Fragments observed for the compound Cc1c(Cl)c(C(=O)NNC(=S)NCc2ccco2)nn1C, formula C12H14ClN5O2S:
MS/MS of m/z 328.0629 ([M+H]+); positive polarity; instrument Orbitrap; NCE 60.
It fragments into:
53.0386;18
56.0495;3
81.0334;100
157.0164;42
175.0272;51
